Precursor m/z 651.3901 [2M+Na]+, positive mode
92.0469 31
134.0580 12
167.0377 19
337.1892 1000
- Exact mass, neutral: 314.1994
- Formula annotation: C19H26N2O2
- Product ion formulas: 337.1892 C19H26N2NaO2+, 92.0469 C4H7NNa+
- Candidate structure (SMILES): O=C(CC1CCCC1)Nc1ccccc1C(=O)N1CCCCC1
- Which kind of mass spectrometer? Bruker timsTOF Pro 2
- Energy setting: 60 eV
- CCS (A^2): 259.4
